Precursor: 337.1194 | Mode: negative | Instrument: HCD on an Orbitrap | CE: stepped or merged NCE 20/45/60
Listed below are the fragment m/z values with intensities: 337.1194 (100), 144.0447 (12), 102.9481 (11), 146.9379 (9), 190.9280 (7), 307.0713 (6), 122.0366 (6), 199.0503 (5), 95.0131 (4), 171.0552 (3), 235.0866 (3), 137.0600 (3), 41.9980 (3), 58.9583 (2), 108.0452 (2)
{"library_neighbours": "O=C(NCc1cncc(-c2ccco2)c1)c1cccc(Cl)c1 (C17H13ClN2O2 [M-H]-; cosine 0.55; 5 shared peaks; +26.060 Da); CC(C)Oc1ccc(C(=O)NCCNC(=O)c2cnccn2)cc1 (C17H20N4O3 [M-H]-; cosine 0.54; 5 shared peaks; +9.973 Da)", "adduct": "[M-H]-", "formula": "C19H18N2O4", "diagnostic_ions": "41.9980 = cyanate", "rdbe": "12", "smiles": "COc1cc(OC)cc(C(=O)NCc2ccc(-c3ccoc3)nc2)c1"}
